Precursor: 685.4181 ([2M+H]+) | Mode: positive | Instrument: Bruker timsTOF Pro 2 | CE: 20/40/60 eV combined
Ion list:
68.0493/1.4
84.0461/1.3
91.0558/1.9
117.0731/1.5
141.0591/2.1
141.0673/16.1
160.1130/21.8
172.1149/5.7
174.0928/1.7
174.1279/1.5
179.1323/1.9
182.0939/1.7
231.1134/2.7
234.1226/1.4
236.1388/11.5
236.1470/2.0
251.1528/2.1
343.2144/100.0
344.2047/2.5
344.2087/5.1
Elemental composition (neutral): C19H26N4O2
Fragment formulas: 343.2144 C19H27N4O2+; 236.1388 C12H18N3O2+; 160.1130 C11H14N+; 141.0673 C6H9N2O2+
Structure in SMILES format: CN(CC1CCN(Cc2ccccc2)C1)c1cc(=O)n(C)c(=O)n1C
